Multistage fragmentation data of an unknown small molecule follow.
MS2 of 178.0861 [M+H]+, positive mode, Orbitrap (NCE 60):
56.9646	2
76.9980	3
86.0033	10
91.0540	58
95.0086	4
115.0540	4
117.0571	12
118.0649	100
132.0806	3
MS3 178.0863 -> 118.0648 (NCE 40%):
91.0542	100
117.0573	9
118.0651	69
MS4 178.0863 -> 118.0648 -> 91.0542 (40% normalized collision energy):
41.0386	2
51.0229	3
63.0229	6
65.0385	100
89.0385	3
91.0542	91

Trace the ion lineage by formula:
C10H12NO2+ -(C2H4O2)-> C8H8N+ -(CHN)-> C7H7+
{"formula": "C10H11NO2", "smiles": "c12ccccc1NCC2CC(=O)O"}
